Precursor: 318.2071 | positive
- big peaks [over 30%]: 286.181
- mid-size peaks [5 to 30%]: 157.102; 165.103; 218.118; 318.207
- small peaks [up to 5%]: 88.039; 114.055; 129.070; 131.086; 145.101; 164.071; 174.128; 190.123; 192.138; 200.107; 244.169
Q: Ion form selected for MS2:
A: [M+H]+
Q: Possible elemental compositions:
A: C16H28FNO4 (-1.3 ppm), C19H27NO3 (+2.3 ppm), C9H25F2N7O3 (+3.6 ppm); 12 CHNOPSFCl formulas within 10 ppm
Q: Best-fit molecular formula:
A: C19H27NO3
Q: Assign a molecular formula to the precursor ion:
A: C19H28NO3+
Q: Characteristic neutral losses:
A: CH4O (methanol) to 286.181
Q: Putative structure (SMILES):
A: COC1(CC(=O)N2CCC(c3ccccc3)C(CO)C2)CCC1
Q: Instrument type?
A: Bruker timsTOF Pro 2
Q: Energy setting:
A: 20 eV
Q: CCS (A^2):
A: 177.2
